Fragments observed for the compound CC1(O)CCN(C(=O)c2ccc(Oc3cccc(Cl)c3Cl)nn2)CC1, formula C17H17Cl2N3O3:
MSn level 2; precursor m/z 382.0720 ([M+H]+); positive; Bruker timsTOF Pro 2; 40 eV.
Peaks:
81.0699	11	C6H9+
160.9560	30	C6H3Cl2O+
182.9769	17
266.9726	100	C11H5Cl2N2O2+
283.9996	12	C11H8Cl2N3O2+
295.9996	42	C12H8Cl2N3O2+
Ion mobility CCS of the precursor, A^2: 187.4
